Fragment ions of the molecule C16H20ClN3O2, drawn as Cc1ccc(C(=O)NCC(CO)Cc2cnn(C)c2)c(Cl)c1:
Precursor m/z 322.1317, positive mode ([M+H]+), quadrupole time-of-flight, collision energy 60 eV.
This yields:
# +++ (above 30% of base peak)
125.016; 153.011
# ++ (5-30%)
89.039; 95.061; 99.000
